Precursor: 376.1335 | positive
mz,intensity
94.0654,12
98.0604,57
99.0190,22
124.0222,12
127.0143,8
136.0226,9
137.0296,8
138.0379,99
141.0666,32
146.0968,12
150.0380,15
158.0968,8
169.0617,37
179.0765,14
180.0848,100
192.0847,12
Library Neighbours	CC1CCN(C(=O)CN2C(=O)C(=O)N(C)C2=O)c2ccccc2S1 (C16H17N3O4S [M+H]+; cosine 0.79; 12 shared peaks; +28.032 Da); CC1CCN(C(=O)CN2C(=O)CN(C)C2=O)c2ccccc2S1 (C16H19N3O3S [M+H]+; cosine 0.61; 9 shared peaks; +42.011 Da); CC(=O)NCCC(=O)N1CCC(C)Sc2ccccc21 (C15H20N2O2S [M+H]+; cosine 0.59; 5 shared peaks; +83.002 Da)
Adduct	[M+H]+
Formula	C18H21N3O4S
Precursor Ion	C18H22N3O4S+
Fragments	180.0848 C10H14NS+, 179.0765 C10H13NS+, 169.0617 C7H9N2O3+, 150.0380 C8H8NS+, 141.0666 C6H9N2O2+, 138.0379 C7H8NS+, 99.0190 C3H3N2O2+, 98.0604 C5H8NO+
Smiles	O=C1C(=O)N(C(C)C)C(=O)N1CC(=O)N1CCC(C)Sc2ccccc21
Instrument	Bruker timsTOF Pro 2
Collision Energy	40 eV
Ccs	182.9
